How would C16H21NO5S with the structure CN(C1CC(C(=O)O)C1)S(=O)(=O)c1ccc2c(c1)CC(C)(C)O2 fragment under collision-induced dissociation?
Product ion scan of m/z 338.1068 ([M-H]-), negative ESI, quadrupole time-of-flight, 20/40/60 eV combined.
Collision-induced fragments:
S > 30 %:
240.0706 [C11H14NO3S-]	338.1077 [C16H20NO5S-]
M 5–30 %:
146.0739 [C10H10O-]	147.0812 [C10H11O-]
W ≤ 5 %:
93.9969 [CH4NO2S-]	162.0688	174.0923	210.0357	211.0434 [C10H11O3S-]	258.1506
